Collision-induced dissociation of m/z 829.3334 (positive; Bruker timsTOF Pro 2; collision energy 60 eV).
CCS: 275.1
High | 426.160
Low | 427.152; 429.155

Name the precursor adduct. [2M+Na]+. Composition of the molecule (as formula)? C21H23F2N3O3. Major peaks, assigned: 426.160 C21H23F2N3NaO3+.
